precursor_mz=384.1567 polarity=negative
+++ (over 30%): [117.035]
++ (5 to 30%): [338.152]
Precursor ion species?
[M+HCOO]-
neutral_monoisotopic_mass:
339.1583
What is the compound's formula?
C19H21N3O3
Proposed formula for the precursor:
C20H22N3O5-
Which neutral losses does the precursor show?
CH2O2 (formic acid from the adduct) to 338.152
SMILES:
Cn1nccc1C1OCCCC1CNC(=O)c1coc2ccccc12
MS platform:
Bruker timsTOF Pro 2
Collision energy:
40 eV
CCS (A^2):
193.0
